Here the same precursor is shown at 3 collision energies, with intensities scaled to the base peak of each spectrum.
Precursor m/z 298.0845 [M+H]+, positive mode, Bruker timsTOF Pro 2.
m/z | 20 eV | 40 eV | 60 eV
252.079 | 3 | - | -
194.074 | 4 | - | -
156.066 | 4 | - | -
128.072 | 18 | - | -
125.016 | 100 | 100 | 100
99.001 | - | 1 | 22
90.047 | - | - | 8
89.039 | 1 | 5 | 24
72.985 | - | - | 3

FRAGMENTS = 128.072 C6H10NO2+, 125.016 C7H6Cl+, 89.039 C7H5+
FORMULA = C14H16ClNO4
SMILES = O=C(COCc1ccccc1Cl)NC1(C(=O)O)CCC1
NAME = 1-{2-[(2-chlorophenyl)methoxy]acetamido}cyclobutane-1-carboxylic acid
